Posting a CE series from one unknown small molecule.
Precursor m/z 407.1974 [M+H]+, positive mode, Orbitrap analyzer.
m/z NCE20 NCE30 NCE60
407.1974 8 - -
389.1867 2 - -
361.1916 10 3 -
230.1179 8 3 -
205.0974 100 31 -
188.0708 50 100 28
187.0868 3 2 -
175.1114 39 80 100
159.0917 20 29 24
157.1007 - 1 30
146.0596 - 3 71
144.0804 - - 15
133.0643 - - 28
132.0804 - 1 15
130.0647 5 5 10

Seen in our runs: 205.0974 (C11H13N2O2+) tops the low-energy scan, 175.1114 (C12H15O+) tops the high-energy scan.
Question: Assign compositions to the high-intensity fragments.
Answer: 205.0974 C11H13N2O2+, 188.0708 C11H10NO2+, 175.1114 C12H15O+, 159.0917 C10H11N2+, 157.1007 C12H13+, 146.0596 C9H8NO+, 144.0804 C10H10N+, 133.0643 C9H9O+
Question: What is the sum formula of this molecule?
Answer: C24H26N2O4
Question: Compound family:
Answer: Organic acids and derivatives / Carboxylic acids and derivatives
Question: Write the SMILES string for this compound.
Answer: CC1(C)CCc2cc(CC(=O)NC(Cc3c[nH]c4ccccc34)C(=O)O)ccc2O1
Question: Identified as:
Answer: N-((2,2-dimethyl-3,4-dihydro-2H-1-benzopyran-6-yl)acetyl)-L-tryptophan
